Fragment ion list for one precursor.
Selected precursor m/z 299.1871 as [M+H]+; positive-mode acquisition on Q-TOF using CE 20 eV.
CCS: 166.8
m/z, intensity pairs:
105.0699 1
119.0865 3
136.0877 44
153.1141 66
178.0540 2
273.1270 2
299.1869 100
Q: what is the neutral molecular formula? C17H22N4O
Any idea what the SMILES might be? Cc1cccc(CCC(=O)NC2CCCn3nc(C)nc32)c1
